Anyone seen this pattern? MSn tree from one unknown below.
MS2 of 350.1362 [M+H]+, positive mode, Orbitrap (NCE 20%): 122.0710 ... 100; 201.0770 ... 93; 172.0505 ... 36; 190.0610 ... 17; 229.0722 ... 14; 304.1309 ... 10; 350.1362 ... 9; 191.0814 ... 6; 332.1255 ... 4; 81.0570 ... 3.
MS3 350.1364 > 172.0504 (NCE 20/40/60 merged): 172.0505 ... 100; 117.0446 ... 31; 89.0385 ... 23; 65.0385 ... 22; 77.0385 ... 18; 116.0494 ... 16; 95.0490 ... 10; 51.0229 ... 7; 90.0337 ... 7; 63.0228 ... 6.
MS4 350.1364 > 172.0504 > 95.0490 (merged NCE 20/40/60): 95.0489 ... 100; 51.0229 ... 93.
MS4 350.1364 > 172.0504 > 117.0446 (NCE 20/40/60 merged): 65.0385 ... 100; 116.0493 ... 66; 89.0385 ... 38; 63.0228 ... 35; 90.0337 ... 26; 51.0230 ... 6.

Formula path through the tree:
C17H16N7O2+ -(C8H10N4O)-> C9H6N3O+ -(C2HNO)-> C7H5N2+
{"formula": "C17H15N7O2", "smiles": "Cn1cccc1-c1noc(CNC(=O)c2cnn(-c3ccccc3)n2)n1"}
